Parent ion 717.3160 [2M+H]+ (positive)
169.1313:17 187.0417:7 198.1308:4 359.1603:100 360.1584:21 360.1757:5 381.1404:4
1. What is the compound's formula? C19H22N2O5
2. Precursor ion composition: C38H45N4O10+
3. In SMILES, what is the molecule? C1CN(CCC)C(=O)CN(C(=O)COc2ccc3ccc(=O)oc3c2)C1
4. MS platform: Bruker timsTOF Pro 2
5. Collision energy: 40 eV
6. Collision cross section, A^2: 245.2
